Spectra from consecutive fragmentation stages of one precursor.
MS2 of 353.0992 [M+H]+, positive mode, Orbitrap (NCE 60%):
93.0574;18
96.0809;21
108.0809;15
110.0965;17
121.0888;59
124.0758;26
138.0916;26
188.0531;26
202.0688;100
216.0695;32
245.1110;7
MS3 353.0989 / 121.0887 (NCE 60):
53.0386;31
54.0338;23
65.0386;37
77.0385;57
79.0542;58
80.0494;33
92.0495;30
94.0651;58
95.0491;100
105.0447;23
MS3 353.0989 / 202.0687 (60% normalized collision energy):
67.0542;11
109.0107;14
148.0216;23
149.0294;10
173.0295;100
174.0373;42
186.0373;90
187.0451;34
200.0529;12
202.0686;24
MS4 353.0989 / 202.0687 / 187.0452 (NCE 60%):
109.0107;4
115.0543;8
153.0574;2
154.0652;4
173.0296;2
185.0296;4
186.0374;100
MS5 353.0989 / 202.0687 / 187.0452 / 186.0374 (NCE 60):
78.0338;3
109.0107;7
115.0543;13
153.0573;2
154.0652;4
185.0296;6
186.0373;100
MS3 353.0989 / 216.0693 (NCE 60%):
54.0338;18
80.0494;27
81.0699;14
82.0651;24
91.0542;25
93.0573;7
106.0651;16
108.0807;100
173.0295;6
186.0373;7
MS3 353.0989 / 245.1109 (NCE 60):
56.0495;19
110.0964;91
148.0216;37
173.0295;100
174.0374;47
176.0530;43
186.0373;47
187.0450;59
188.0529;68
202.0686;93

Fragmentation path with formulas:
C16H21N2O3S2+, minus C8H10NO3S2 gives C8H11N+
C16H21N2O3S2+, minus C4H9NO3S gives C12H12NS+, minus CH3 gives C11H9NS+, minus H gives C11H8NS+
C16H21N2O3S2+, minus C7H7NS gives C9H14NO3S+
C16H21N2O3S2+, minus C2H4O3S gives C14H17N2S+
Formula: C16H20N2O3S2
Smiles: O=S1(=O)CC(O)C(N2CCC(c3nc4ccccc4s3)CC2)C1
